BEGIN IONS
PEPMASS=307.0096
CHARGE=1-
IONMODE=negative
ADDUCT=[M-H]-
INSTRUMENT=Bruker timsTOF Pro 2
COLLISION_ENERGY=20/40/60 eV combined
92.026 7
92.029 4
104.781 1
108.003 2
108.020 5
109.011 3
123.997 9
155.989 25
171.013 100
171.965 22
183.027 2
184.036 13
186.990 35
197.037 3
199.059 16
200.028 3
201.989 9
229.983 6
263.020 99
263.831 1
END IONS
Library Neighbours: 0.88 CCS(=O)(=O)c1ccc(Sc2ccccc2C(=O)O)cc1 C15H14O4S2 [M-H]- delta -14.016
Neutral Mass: 308.0177
Candidate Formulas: C15H5FN4OS (+0.2 ppm), C8H15Cl2FN2O3S (+1.4 ppm), C14H12O4S2 (-2.7 ppm), C10H14ClN2O3PS (+5.7 ppm), C16H14Cl2S (-8.0 ppm); 80 CHNOPSFCl formulas within 10 ppm
Formula: C14H12O4S2
Precursor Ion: C14H11O4S2-
Fragments: 263.020 C13H11O2S2-; 186.990 C7H7O2S2-; 171.965 C6H4O2S2-
Smiles: CS(=O)(=O)c1ccc(Sc2ccccc2C(=O)O)cc1
